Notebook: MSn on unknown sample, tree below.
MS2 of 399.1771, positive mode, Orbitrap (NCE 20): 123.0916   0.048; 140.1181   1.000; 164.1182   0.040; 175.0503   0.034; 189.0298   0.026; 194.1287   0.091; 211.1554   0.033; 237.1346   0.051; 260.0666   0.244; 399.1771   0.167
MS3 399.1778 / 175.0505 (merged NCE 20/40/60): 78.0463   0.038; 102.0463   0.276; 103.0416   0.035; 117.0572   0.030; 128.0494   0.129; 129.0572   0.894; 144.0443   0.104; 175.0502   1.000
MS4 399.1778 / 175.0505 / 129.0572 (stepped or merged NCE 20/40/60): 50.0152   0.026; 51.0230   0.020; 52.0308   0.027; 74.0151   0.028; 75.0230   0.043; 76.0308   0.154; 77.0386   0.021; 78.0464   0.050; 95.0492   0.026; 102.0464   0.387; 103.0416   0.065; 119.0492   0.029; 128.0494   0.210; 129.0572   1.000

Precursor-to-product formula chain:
C19H23N6O4+, minus C10H16N4O2 gives C9H7N2O2+, minus NO2 gives C9H7N+
1. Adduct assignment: [M+H]+
2. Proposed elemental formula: C19H22N6O4
3. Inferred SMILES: Cc1[nH]ncc1CCCNC(=O)CCNC(=O)c1cc2cccc([N+](=O)[O-])c2[nH]1
